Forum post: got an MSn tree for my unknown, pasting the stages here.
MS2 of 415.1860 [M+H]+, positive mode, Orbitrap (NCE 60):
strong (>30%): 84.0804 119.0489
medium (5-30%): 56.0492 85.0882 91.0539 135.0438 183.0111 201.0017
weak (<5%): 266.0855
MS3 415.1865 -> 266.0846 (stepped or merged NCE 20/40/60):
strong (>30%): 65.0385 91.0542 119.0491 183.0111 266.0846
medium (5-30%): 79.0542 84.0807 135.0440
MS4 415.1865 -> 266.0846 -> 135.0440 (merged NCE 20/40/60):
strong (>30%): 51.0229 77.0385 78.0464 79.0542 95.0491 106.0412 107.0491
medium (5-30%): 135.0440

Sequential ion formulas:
C20H29F2N2O3S+ -(C7H13F2N)-> C13H16NO3S+
Formula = C20H28F2N2O3S
Smiles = Cc1ccc(S(=O)(=O)N2CCCCC2)cc1C(=O)NCC1CCC(F)(F)CC1
